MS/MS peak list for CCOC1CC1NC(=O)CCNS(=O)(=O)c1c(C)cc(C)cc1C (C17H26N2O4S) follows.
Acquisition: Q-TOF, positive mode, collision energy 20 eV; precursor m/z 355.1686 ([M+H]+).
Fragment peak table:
83.0611 3
85.0656 100
98.0606 3
102.0921 52
109.0768 5
119.0862 35
126.0918 3
127.0874 6
139.0582 4
147.0926 4
155.1186 4
167.0531 12
183.0480 64
189.0333 17
212.0749 78
235.0759 22
254.0851 33
283.1109 5
309.1275 30
355.1700 37
